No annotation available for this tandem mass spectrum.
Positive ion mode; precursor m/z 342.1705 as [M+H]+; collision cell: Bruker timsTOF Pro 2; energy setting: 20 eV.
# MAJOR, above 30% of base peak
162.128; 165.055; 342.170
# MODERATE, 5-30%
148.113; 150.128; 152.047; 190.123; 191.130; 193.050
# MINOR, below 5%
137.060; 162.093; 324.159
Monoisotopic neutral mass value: 341.1627. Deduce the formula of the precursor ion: C20H24NO4+. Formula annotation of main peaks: 193.050 C10H9O4+, 165.055 C9H9O3+, 162.128 C11H16N+, 150.128 C10H16N+, 148.113 C10H14N+. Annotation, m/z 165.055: C9H9O3+. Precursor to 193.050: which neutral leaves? C10H15N. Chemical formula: C20H23NO4. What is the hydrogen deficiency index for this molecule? 10. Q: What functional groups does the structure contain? amide; benzene ring. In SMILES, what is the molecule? CCc1cccc(CC)c1NC(=O)COc1ccc2c(c1)OCCO2.
